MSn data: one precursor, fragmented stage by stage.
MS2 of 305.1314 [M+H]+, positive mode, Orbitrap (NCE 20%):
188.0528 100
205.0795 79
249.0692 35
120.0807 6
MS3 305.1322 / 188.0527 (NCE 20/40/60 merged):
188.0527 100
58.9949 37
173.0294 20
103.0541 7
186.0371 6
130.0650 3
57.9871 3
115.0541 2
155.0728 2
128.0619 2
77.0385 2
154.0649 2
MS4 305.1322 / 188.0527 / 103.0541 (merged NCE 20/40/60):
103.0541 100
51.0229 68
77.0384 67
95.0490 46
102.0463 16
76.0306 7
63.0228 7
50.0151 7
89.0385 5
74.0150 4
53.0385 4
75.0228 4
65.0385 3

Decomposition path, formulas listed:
C16H21N2O2S+, minus C5H11NO2 gives C11H10NS+, minus C3H3NS gives C8H7+
1. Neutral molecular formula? C16H20N2O2S
2. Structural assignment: c1(CC(NC(=O)OC(C)(C)C)c2nccs2)ccccc1
